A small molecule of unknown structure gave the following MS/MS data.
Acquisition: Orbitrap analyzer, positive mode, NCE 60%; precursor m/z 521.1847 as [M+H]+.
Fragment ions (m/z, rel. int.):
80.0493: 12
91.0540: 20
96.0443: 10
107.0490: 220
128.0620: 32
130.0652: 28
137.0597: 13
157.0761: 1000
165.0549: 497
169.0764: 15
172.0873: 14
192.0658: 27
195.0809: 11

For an [M+H]+ ion, the uncharged species has mass 521.1847 - 1.0073 = 520.1774 Da.
My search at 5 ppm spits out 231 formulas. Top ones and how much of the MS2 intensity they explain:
C22H35Cl2N4O4P +0.2 ppm, 100%
C19H24N10O8 -0.8 ppm, 100%
C27H28N4O5S -1.2 ppm, 100%
Both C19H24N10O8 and C27H28N4O5S rationalize the MS/MS pattern to the same extent, and the correct formula is C27H28N4O5S (-1.2 ppm, RDBE 16).
Interpreting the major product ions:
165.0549 C9H9O3+, loss of C18H20N4O2S
157.0761 C10H9N2+, loss of C17H20N2O5S
107.0490 C7H7O+, loss of C20H22N4O4S
Pretty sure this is Taprenepag isopropyl, C27H28N4O5S, SMILES CC(C)OC(=O)COc1cccc(CN(Cc2ccc(-n3cccn3)cc2)S(=O)(=O)c2cccnc2)c1.
What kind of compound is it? Organoheterocyclic compounds > Azoles > Pyrazoles
